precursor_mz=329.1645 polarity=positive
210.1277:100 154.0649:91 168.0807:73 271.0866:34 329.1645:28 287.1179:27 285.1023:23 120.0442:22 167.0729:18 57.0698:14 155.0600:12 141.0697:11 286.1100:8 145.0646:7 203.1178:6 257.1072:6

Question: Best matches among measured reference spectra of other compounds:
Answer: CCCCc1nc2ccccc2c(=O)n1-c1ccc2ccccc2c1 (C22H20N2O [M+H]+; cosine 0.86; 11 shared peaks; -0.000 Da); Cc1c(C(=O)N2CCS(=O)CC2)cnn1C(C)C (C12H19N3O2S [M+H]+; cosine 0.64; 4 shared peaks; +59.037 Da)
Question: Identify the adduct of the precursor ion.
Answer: [M+H]+
Question: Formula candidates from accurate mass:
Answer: C12H18F2N8O (+0.2 ppm), C14H21F5N2O (-0.6 ppm), C22H20N2O (-1.0 ppm), C9H25ClN8OS (+3.6 ppm), C12H29N2O4PS (-4.1 ppm); 21 CHNOPSFCl formulas within 5 ppm
Question: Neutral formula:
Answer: C22H20N2O
Question: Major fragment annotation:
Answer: 287.1179 C19H15N2O+, 285.1023 C19H13N2O+, 271.0866 C18H11N2O+, 155.0600 C10H7N2+, 57.0698 C4H9+
Question: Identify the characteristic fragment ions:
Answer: 57.0698 = butyl cation
Question: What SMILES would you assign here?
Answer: c1cc(-n2c(CC(C)C)nc3ccccc3c2=O)c2ccccc2c1
Question: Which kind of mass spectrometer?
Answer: Orbitrap ID-X
Question: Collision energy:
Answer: NCE 60%
